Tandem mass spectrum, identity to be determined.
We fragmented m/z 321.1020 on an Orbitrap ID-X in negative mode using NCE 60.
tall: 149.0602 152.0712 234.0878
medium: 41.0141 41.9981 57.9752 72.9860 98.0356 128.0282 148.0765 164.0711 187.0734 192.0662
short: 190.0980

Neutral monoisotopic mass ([M-H]-): 321.1020 + 1.0073 = 322.1093 Da
Within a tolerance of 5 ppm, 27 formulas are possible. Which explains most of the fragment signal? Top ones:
C11H22ClF3N2OS -0.2 ppm, 93%
C9H19ClN8OS +0.5 ppm, 98%
C14H18N4O3S -2.1 ppm, 98%
C7H21ClFN6O3P +2.3 ppm, 92%
C14H15FN4O4 +4.8 ppm, 94%
Equal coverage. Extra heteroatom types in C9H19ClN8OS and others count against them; C14H18N4O3S stands (-2.1 ppm, RDBE 8).
Assigned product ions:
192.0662 C10H10NO3-, loss of C4H7N3S
152.0712 C8H10NO2-, loss of C6H7N3OS
149.0602 C9H9O2-, loss of C5H8N4OS
41.9981 CNO-, loss of C13H17N3O2S; cyanate
41.0141 CHN2-, loss of C13H16N2O3S
Putative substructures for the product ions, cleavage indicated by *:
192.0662 *C(=O)CN1C(=O)C2CCCCC2C1=O
152.0712 *N1C(=O)C2CCCCC2C1=O
Structure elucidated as N1(CC(=O)Nc2nnc(CC)s2)C(=O)C2CCCCC2C1=O; its formula is C14H18N4O3S.
